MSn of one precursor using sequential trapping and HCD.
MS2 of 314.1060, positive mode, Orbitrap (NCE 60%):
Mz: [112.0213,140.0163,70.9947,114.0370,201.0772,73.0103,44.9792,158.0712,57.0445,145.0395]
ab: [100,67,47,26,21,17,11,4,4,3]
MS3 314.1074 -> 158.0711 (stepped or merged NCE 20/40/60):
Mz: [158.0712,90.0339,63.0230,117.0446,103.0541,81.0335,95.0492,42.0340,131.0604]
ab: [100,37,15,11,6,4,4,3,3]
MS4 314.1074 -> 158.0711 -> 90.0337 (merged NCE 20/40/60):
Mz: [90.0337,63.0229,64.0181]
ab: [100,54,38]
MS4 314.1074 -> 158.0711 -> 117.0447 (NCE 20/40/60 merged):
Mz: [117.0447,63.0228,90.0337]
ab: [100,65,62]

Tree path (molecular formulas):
C15H16N5OS+ -(C6H8N2OS)-> C9H8N3+ -(C3H4N2)-> C6H4N+
C15H16N5OS+ -(C6H8N2OS)-> C9H8N3+ -(C2H3N)-> C7H5N2+
ADDUCT	[M+H]+
FORMULA	C15H15N5OS
SMILES	Cc1nc(-c2cccc(NC(=O)c3sc(C)nc3C)c2)n[nH]1
